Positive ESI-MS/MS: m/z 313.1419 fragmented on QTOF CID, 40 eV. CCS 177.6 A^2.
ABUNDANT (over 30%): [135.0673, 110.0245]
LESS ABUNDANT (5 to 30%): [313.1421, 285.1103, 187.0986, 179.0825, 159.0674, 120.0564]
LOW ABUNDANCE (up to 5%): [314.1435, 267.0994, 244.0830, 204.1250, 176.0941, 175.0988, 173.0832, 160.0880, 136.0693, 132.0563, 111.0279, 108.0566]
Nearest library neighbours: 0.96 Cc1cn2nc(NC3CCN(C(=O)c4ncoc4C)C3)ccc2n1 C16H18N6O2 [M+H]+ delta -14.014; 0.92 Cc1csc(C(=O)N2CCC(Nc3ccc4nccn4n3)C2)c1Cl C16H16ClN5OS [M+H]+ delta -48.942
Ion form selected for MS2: [M+H]+
Exact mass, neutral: 312.1335
Molecular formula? C15H16N6O2
SMILES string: C1(Nc2ccc3nccn3n2)CCN(C(=O)c2ncoc2C)C1
